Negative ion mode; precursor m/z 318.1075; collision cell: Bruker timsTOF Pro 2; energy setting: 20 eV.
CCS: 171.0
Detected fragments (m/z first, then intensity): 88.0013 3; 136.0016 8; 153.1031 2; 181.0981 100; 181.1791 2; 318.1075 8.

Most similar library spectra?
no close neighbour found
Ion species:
[M-H]-
Suggest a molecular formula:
C13H16F3N3O3
What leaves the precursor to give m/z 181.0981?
C4H2F3NO
Unsaturation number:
6
Output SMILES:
O=C(CNC(=O)c1ncoc1C(F)(F)F)NC1CCCCC1
